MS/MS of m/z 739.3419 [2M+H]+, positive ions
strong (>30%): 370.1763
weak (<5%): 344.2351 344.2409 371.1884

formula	C20H23N3O4
instrument	Bruker timsTOF Pro 2
collision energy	20 eV
ccs	282.6
